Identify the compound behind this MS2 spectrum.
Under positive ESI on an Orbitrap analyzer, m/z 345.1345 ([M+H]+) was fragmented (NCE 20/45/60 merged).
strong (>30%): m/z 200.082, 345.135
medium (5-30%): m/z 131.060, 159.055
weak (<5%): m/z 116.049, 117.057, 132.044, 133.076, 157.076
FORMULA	C20H16N4O2
SMILES	c1ccc(-c2cc(C(=O)Nc3cc(C)nn3-c3ccccc3)no2)cc1
